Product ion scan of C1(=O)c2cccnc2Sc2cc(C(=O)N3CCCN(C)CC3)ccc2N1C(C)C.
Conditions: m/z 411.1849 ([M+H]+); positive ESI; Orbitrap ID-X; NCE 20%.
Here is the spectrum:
**short (up to 5%)** 368.142 [C20H22N3O2S+]
**medium (5 to 30%)** 297.069 [C16H13N2O2S+] 354.126 [C19H20N3O2S+]
**tall (over 30%)** 411.185 [C22H27N4O2S+]
